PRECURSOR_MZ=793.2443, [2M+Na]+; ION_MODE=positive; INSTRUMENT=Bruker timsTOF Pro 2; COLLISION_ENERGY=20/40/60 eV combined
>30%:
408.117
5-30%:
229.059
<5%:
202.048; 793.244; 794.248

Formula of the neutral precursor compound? C19H19N3O6. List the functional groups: amide, methoxy, benzene ring. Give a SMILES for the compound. COc1ccc(OCC(=O)Nc2nonc2-c2ccc(OC)c(OC)c2)cc1.
